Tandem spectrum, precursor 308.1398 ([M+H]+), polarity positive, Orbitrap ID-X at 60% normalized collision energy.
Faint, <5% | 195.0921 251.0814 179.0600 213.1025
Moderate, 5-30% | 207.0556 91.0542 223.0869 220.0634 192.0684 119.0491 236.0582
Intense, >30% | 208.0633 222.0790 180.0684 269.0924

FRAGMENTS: 222.0790 C14H10N2O+, 208.0633 C13H8N2O+, 207.0556 C13H7N2O+, 180.0684 C12H8N2+, 91.0542 C7H7+
FORMULA: C18H17N3O2
SMILES: O=C(NC1CC1)c1nc2ccccn2c1-c1ccc(OC)cc1
